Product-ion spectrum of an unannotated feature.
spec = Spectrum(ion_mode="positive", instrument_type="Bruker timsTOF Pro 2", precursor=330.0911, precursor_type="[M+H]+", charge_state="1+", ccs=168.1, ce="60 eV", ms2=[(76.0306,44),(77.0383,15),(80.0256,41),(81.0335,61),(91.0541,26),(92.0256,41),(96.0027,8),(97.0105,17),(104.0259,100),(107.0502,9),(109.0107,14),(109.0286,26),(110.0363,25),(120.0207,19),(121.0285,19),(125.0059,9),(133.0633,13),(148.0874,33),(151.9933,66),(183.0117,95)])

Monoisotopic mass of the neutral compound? 329.0834
Which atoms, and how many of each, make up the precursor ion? C16H16N3O3S+
Interpret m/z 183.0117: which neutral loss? C8H9N3
Which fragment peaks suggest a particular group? 77.0383 = phenyl
What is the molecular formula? C16H15N3O3S
Groups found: amide; benzene ring; imidazole
Which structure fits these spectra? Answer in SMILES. Cc1cccc2[nH]c(NC(=O)c3ccccc3S(C)(=O)=O)nc12
